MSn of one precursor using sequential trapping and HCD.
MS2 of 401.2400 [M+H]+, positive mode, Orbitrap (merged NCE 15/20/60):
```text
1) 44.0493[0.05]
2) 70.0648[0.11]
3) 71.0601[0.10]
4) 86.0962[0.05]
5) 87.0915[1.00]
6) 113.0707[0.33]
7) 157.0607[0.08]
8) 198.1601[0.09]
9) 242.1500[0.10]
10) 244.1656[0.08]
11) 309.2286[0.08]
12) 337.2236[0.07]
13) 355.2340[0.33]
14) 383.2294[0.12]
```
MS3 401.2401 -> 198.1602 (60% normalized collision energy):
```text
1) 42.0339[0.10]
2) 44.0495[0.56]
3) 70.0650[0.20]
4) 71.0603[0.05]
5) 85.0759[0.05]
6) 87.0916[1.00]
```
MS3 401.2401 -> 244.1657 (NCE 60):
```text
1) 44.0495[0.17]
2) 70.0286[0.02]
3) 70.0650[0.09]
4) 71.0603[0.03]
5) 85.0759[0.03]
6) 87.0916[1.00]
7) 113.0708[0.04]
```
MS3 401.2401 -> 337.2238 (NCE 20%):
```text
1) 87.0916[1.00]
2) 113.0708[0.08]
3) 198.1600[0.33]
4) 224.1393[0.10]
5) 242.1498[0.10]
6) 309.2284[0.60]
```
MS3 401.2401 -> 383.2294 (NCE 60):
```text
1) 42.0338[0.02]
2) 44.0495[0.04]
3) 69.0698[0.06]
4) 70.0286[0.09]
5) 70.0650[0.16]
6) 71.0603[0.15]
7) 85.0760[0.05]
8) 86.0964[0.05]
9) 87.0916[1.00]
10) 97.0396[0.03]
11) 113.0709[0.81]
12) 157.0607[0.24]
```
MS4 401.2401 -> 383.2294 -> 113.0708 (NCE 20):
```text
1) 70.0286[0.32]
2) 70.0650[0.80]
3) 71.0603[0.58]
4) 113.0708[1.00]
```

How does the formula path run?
C18H33N4O6+ -(C8H13NO5)-> C10H20N3O+
C18H33N4O6+ -(C7H11NO3)-> C11H22N3O3+
C18H33N4O6+ -(CH4O3)-> C17H29N4O3+
C18H33N4O6+ -(H2O)-> C18H31N4O5+ -(C13H22N2O4)-> C5H9N2O+
formula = C18H32N4O6
smiles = CCC(C)C(NC(=O)N1CCN(C(=O)NC(C(=O)O)C(C)CC)CC1)C(=O)O
